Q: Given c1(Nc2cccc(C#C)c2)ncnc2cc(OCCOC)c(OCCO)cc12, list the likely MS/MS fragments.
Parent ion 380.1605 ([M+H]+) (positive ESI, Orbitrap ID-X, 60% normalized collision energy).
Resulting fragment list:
(59.0488 6.4) (118.0647 4.1) (136.0392 3.0) (161.0342 5.6) (205.0764 3.4) (206.0600 5.2) (207.0786 2.9) (248.0823 5.8) (250.0975 18.0) (276.0769 30.5) (277.0850 5.0) (278.0927 100.0)
